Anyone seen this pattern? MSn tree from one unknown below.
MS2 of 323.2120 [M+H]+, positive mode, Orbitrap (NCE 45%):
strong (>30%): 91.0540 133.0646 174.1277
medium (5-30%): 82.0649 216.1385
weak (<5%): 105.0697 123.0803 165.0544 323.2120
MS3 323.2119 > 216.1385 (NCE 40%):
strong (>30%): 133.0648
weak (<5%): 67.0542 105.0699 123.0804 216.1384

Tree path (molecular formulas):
C21H27N2O+ -(C7H9N)-> C14H18NO+
{"formula": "C21H26N2O", "smiles": "Cc1cc(C)cc(C(=O)NC2CCN(Cc3ccccc3)CC2)c1", "name": "N-(1-benzyl-4-piperidinyl)-3,5-dimethylbenzamide"}
